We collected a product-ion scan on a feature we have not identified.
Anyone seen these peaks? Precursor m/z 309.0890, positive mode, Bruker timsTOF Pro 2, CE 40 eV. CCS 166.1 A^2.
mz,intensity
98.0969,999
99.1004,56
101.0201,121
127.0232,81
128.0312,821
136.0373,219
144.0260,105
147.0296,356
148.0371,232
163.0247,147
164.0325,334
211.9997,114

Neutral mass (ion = [M+H]+): 309.0890 - 1.0073 = 308.0817 Da.
Against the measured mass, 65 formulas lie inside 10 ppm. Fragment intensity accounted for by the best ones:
C12H15F3N2O2S +3.5 ppm, 98%
C12H18F2N2OS2 -3.7 ppm, 95%
C10H12N8O2S +4.3 ppm, 98%
Explained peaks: C12H15F3N2O2S ties C10H12N8O2S. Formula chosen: C12H15F3N2O2S (+3.5 ppm, RDBE 5).
Fragment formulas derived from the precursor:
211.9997 C6H5F3NO2S+, loss of C6H11N
148.0371 C6H5F3N+, loss of C6H11NO2S
98.0969 C6H12N+, loss of C6H4F3NO2S
Structure: CC1CN(S(=O)(=O)c2ccc(C(F)(F)F)nc2)CC1C (C12H15F3N2O2S).
